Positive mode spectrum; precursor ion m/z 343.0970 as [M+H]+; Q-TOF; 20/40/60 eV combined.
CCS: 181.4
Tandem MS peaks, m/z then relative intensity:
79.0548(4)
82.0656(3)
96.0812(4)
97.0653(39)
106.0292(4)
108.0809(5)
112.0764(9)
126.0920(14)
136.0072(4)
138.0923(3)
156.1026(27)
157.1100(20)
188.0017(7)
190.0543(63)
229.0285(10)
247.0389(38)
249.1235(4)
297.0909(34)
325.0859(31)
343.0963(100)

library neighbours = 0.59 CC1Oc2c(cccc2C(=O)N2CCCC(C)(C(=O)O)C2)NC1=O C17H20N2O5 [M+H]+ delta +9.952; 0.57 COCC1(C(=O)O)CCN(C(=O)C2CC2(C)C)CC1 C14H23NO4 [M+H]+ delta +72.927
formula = C14H18N2O6S
fragments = 325.0859 C14H17N2O5S+, 297.0909 C13H17N2O4S+, 247.0389 C8H11N2O5S+, 190.0543 C7H12NO3S+, 97.0653 C6H9O+
rdbe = 7
smiles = C(=O)(O)c1ccc(S(=O)(=O)N2CCOC3(CCOCC3)C2)cn1
name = 5-{1,9-dioxa-4-azaspiro[5.5]undecane-4-sulfonyl}pyridine-2-carboxylic acid
